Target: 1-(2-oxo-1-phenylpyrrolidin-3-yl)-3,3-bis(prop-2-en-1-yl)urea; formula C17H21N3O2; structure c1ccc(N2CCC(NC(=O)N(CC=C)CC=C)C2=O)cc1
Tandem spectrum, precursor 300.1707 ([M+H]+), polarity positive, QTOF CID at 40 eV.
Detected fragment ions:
77.038   8% / 79.054   11% / 81.070   11% / 84.044   13% / 96.081   10% / 98.097   14% / 104.050   23% / 106.065   31%
117.057   8% / 118.066   6% / 124.076   23% / 132.045   30% / 132.081   35% / 160.076   100% / 175.087   21% / 203.081   26%
CCS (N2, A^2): 172.8
